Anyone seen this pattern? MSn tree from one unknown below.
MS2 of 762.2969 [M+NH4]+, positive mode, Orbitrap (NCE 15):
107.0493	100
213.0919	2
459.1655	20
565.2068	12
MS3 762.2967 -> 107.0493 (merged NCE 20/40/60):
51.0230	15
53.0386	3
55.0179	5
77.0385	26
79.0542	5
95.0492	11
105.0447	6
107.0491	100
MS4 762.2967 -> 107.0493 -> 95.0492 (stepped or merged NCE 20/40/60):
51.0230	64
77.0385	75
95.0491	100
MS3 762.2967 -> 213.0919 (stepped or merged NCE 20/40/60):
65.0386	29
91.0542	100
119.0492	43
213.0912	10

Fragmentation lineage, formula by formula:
C37H48NO16+ -(C30H41NO15)-> C7H7O+ -(C)-> C6H7O+
Molecular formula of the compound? C37H44O16. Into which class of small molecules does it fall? Organic oxygen compounds > Organooxygen compounds > Carbohydrates and carbohydrate conjugates. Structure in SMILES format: CC(=O)OC(C)C(O)(Cc1ccc(O)cc1)C(=O)OC(C)C(O)(Cc1ccc(O)cc1)C(=O)OCc1ccc(OC2OC(CO)C(O)C(O)C2O)cc1.
